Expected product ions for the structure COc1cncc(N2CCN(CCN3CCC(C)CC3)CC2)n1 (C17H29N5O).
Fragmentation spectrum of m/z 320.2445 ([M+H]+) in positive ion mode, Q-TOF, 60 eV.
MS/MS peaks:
• 84.0810: 50 (C5H10N+)
• 108.0688: 54 (C6H8N2+)
• 109.0408: 16 (C5H5N2O+)
• 126.1284: 100 (C8H16N+)
• 163.0746: 29 (C8H9N3O+)
• 164.0815: 19 (C8H10N3O+)
• 177.0780: 56 (C8H9N4O+)
• 192.1003: 28 (C9H12N4O+)
Ion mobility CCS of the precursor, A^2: 180.0
